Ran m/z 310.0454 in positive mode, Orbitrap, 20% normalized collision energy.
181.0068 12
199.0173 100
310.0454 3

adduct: [M+H]+
candidate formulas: C13H9F2N3O2S (-0.7 ppm), C10H7F4N3O4 (+2.8 ppm), C10H16ClN3O2S2 (+2.8 ppm), C9H18Cl2FNO3S (+4.1 ppm), C8H18ClFNO4PS (+4.7 ppm); 35 CHNOPSFCl formulas within 5 ppm
formula: C13H9F2N3O2S
smiles: O=C(Nc1c(F)cccc1F)c1cnc2n(c1=O)CCS2
